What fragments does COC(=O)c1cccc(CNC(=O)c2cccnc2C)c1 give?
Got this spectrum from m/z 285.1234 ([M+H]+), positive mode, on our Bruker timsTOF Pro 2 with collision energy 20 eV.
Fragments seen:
S, >30% at m/z 285.1240; 253.0977.
M, 5-30% at m/z 149.0601; 120.0448.
Ion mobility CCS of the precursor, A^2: 166.4
